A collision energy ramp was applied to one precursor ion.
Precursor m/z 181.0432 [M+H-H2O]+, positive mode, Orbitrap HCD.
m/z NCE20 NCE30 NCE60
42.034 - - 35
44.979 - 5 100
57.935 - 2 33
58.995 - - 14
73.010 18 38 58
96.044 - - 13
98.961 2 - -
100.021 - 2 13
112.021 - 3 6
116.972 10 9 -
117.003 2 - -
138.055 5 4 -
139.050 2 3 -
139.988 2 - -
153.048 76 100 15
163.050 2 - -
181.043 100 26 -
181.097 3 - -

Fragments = 153.048 C7H9N2S+; 100.021 C4H6NS+; 42.034 C2H4N+
Formula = C8H10N2O2S
Smiles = Cc1nsc(NC2CC2)c1C(=O)O
